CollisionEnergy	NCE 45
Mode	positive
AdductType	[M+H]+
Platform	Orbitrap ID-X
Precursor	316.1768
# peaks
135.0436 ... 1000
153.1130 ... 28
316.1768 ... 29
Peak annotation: 135.0436 C8H7O2+
Anyone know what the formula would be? C16H21N5O2
Resolved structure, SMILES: COc1ccc(C(=O)Nc2cnc(N(C)C)nc2N(C)C)cc1
